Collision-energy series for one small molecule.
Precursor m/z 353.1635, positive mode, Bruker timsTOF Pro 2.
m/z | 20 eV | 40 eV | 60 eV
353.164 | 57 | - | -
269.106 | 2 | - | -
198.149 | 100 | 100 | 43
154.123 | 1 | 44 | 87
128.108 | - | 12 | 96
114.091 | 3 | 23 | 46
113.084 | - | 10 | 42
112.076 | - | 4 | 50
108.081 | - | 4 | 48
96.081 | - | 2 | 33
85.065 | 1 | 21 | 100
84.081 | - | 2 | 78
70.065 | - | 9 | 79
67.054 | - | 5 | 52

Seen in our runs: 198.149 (C11H20NO2+) tops the low-energy scan, 85.065 (C5H9O+) tops the high-energy scan.
ADDUCT: [M+H]+
FORMULA: C18H25ClN2O3
SMILES: O=C(CN(CC1CCCO1)CC1CCCO1)Nc1ccccc1Cl
